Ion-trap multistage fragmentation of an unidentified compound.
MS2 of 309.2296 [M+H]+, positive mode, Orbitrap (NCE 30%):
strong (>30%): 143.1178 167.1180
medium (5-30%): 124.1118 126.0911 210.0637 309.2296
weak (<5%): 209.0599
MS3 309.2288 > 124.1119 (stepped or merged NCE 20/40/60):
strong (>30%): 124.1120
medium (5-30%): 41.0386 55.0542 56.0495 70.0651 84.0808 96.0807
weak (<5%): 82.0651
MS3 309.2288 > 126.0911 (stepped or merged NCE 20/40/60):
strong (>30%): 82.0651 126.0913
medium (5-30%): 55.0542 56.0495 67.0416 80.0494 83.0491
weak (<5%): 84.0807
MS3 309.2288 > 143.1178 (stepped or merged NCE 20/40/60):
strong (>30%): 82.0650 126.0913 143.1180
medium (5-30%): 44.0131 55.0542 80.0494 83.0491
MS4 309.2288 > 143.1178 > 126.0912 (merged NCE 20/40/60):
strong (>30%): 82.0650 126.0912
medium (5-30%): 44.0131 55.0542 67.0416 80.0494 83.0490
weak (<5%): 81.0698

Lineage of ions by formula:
C16H29N4O2+ -(C8H15N3O2)-> C8H14N+
C16H29N4O2+ -(C9H17N3O)-> C7H12NO+
C16H29N4O2+ -(C9H14N2O)-> C7H15N2O+ -(H3N)-> C7H12NO+
Anyone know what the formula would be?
C16H28N4O2
Structure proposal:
NC(=O)CC1CCN(C(=O)NC2CCN(C3CC3)CC2)CC1
